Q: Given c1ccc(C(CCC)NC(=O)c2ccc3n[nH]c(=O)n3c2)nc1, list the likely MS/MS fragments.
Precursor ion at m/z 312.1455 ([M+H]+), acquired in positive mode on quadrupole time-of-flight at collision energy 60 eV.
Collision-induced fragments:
strong (>30%): 78.034 [C5H4N+] 92.050 [C6H6N+] 93.058 [C6H7N+] 118.066 [C8H8N+] 134.036 [C6H4N3O+]
medium (5-30%): 91.030 106.030 106.066 [C7H8N+] 117.058 [C8H7N+] 119.025 [C6H3N2O+] 134.097 [C9H12N+] 162.031 [C7H4N3O2+]
Ion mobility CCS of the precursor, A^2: 179.2
